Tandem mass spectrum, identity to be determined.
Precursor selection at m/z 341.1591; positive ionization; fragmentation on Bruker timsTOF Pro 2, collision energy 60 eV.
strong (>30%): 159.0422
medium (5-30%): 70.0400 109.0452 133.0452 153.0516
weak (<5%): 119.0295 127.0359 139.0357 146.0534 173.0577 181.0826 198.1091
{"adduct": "[M+H]+", "precursor_ion": "C16H20F3N4O+", "formula": "C16H19F3N4O", "smiles": "CC(C(=O)NCC(C)(C)c1cccc(C(F)(F)F)c1)n1cncn1", "name": "N-{2-methyl-2-[3-(trifluoromethyl)phenyl]propyl}-2-(1H-1,2,4-triazol-1-yl)propanamide"}
